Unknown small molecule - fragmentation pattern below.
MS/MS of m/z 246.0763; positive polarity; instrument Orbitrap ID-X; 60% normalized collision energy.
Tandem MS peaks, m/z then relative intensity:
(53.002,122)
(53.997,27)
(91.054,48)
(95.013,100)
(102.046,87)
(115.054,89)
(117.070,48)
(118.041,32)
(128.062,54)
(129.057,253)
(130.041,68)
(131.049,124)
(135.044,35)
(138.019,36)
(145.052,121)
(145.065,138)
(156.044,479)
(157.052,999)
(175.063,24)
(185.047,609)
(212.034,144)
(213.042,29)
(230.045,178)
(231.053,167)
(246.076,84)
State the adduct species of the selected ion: [M+H]+. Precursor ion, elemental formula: C13H12NO4+. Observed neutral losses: CH3 (a methyl radical) to 231.053. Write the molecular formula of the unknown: C13H11NO4. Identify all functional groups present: carboxylic acid; methoxy; benzene ring; pyridine. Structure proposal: COc1ccccc1-c1ccc(C(=O)O)c(=O)[nH]1.
